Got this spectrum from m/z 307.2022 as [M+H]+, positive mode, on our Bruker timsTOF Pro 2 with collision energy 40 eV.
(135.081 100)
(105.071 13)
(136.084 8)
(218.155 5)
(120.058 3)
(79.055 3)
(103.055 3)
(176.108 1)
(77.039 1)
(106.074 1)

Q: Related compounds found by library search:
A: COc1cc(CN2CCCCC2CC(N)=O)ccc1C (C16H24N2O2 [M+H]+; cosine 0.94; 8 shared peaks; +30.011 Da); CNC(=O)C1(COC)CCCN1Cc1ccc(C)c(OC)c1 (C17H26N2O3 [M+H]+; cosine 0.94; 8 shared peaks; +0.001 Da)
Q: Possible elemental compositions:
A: C17H26N2O3 (+1.9 ppm), C15H25F3N2O (+9.9 ppm), C12H24F2N6O (-9.9 ppm); 15 CHNOPSFCl formulas within 10 ppm
Q: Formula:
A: C17H26N2O3
Q: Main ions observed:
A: 218.155 C14H20NO+; 135.081 C9H11O+; 105.071 C8H9+
Q: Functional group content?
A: carboxylic acid, methoxy, tertiary amine, benzene ring, piperidine
Q: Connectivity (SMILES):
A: COc1ccc(CCN2CCC(N(C)CC(=O)O)CC2)cc1
Q: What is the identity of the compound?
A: 2-({1-[2-(4-methoxyphenyl)ethyl]piperidin-4-yl}(methyl)amino)acetic acid
